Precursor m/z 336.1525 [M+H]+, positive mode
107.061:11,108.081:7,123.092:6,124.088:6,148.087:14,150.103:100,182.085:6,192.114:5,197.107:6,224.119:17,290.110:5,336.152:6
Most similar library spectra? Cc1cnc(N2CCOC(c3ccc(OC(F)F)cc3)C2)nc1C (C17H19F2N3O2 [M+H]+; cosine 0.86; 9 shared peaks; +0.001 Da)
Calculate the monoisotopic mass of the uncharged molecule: 335.1445
Predicted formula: C17H19F2N3O2
Main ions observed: 290.110 C15H14F2N3O+; 224.119 C14H14N3+; 192.114 C10H14N3O+; 150.103 C8H12N3+; 148.087 C8H10N3+; 107.061 C6H7N2+
Which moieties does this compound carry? benzene ring; morpholine; pyrimidine
Can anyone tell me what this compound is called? 2-[3-(difluoromethoxy)phenyl]-4-(4,5-dimethylpyrimidin-2-yl)morpholine
Identify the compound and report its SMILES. Cc1cnc(N2CCOC(c3cccc(OC(F)F)c3)C2)nc1C
Instrument: Bruker timsTOF Pro 2
Energy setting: 40 eV
Collision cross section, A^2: 172.3
